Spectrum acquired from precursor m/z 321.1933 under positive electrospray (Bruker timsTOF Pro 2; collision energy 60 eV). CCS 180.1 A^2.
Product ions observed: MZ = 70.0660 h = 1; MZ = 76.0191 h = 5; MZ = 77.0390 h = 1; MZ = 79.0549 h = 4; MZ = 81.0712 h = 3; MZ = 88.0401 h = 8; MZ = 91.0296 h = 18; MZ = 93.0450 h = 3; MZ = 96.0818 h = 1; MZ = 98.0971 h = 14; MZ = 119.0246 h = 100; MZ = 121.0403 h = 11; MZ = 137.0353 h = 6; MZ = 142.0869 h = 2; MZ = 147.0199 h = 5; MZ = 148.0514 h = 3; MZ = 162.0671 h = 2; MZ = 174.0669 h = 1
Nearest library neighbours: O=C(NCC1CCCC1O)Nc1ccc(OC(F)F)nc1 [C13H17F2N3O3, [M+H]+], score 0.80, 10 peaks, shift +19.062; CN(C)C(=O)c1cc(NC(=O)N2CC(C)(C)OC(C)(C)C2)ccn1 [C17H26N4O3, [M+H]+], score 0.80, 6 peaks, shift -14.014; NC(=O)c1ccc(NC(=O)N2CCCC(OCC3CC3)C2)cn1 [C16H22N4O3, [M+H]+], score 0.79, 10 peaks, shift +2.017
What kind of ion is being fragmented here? [M+H]+
What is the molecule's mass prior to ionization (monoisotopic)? 320.1848
Formula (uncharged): C16H24N4O3
Can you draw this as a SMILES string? c1cc(C(N)=O)ncc1NC(=O)N1CCCC(OCCC)CC1
Record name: N-(6-carbamoylpyridin-3-yl)-4-propoxyazepane-1-carboxamide
